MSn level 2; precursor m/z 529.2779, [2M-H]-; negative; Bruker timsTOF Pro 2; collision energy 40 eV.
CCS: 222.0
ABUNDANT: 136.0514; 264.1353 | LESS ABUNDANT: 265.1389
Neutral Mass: 265.1426
Formula: C13H19N3O3
Fragments: 264.1353 C13H18N3O3-; 136.0514 C6H6N3O-
Smiles: N(C(=O)c1ccc(C)nn1)C(CC)(CC)CC(=O)O
